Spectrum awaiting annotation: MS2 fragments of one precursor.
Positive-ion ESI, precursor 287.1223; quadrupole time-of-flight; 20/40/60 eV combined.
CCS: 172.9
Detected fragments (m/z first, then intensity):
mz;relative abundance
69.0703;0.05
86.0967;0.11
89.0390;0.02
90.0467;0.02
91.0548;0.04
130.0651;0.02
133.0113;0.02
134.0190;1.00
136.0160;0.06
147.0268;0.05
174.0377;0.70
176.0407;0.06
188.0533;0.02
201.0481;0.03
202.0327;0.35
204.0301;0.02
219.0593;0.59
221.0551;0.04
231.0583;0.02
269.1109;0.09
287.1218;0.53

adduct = [M+H]+
formula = C16H18N2OS
smiles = CC1(CNC(=O)Cc2nc(-c3ccccc3)cs2)CC1
